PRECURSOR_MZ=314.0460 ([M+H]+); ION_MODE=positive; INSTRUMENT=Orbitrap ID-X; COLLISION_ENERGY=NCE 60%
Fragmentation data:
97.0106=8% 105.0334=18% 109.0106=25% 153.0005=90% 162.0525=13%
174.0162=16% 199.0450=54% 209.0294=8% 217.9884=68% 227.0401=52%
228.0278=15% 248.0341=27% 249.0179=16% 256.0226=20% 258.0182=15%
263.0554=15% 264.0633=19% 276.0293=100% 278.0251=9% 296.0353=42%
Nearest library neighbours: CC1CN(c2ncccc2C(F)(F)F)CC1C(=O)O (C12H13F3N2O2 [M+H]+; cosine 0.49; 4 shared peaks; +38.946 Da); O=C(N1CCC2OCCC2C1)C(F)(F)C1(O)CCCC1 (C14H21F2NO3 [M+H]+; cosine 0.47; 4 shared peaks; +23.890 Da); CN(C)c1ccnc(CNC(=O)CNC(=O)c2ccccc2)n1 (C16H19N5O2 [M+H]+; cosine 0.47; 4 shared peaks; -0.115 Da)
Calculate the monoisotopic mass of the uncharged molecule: 313.0384
Formula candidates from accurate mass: C14H10F3NO2S (+0.9 ppm), C12H7N7O2S (+1.7 ppm), C10H12N5O3PS (-3.6 ppm), C11H18Cl2NO3P (-4.5 ppm); 34 CHNOPSFCl formulas within 5 ppm
Elemental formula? C14H10F3NO2S
Any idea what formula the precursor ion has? C14H11F3NO2S+
Key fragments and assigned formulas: 276.0293 C14H8F2NOS+, 199.0450 C12H9NS+, 153.0005 C7H5O2S+
What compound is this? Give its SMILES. C(F)(F)(F)c1ccc(Sc2ccccc2C(=O)O)c(N)c1
